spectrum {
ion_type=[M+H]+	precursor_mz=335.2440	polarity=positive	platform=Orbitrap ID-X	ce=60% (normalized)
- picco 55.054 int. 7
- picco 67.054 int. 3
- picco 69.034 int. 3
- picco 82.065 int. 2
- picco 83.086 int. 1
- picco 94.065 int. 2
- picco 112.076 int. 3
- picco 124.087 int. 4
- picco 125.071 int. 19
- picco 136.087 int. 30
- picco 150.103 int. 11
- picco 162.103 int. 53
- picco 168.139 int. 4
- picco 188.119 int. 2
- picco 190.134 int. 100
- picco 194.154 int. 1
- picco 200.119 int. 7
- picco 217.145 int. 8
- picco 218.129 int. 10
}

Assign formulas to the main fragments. 190.134 C11H16N3+; 162.103 C9H12N3+; 150.103 C8H12N3+; 136.087 C7H10N3+; 125.071 C6H9N2O+. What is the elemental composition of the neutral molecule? C18H30N4O2. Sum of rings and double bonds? 6. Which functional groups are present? amide; alcohol; aniline nitrogen; piperidine; pyrimidine. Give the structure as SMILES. C(CO)(NC(=O)C1CCCN(c2nc(C)cc(C)n2)C1)C(C)CC.
